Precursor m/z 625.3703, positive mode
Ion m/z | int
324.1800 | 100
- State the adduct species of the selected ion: [2M+Na]+
- Molecular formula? C16H23N5O
- What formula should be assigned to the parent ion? C32H46N10NaO2+
- Formula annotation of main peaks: 324.1800 C16H23N5NaO+
- Instrument: Bruker timsTOF Pro 2
- Energy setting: 20 eV
- Collision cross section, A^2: 241.8
